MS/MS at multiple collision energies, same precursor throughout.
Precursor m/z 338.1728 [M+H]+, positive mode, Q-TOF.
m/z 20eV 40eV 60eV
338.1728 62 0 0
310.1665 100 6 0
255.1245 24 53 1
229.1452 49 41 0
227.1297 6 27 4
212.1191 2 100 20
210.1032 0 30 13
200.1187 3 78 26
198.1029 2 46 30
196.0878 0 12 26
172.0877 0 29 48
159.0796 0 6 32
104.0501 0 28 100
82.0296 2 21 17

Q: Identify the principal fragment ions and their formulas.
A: 255.1245 C14H15N4O+; 229.1452 C13H17N4+; 227.1297 C13H15N4+; 212.1191 C13H14N3+; 210.1032 C13H12N3+; 200.1187 C12H14N3+; 198.1029 C12H12N3+; 196.0878 C12H10N3+
Q: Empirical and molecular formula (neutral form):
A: C17H19N7O
Q: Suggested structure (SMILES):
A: c1nnn(C)c1C(=O)N1CCCC(c2nc(-c3ccccc3)n[nH]2)C1
